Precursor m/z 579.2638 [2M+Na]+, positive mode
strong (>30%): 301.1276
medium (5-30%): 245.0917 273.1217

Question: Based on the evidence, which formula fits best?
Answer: C13H18N4O3
Question: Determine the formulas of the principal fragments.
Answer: 301.1276 C13H18N4NaO3+
Question: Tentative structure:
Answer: O=C(O)C1CCCN(C(=O)Cn2cc(C3CC3)nn2)C1
Question: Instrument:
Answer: Bruker timsTOF Pro 2
Question: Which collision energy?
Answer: 40 eV
Question: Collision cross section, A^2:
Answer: 225.3
